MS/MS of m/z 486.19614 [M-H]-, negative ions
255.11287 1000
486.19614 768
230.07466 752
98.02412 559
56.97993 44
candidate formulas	C25H31FN3O4P (-0.4 ppm), C14H31ClF5N9S (+0.5 ppm), C19H39ClN3O5PS (-0.5 ppm), C27H29N5O2S (-1.6 ppm), C19H35F6NO2S2 (+4.3 ppm); 113 CHNOPSFCl formulas within 5 ppm
formula	C27H29N5O2S
precursor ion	C27H28N5O2S-
fragments	255.11287 C15H15N2O2-, 230.07466 C12H12N3S-, 98.02412 C4H4NO2-, 56.97993 C2HS-
smiles	Cc1ccc2[nH]cc(CCNC(=O)CCC(=O)N3CCSc4c3c(C)nn4-c3ccccc3)c2c1
instrument	Orbitrap ID-X
collision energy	NCE 20
